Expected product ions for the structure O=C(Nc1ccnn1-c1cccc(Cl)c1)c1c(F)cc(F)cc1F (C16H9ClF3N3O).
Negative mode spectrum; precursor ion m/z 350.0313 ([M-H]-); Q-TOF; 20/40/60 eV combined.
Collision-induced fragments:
Mz 90.999 Int 8 "C6F-", Mz 111.005 Int 73 "C6HF2-", Mz 131.012 Int 100 "C6H2F3-", Mz 350.031 Int 30 "C16H8ClF3N3O-"
CCS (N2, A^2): 172.8
